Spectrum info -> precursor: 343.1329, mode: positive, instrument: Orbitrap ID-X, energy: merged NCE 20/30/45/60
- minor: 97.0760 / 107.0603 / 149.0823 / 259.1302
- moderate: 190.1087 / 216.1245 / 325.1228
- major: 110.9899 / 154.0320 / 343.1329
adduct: [M+H]+
fragments: 325.1228 C16H17N6S+, 216.1245 C11H14N5+, 190.1087 C9H12N5+, 154.0320 C7H8NOS+, 110.9899 C5H3OS+
neutral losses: H2O (water) to 325.1228
formula: C16H18N6OS
smiles: Cc1cc(C)n(-c2ccc(NCCNC(=O)c3cccs3)nn2)n1
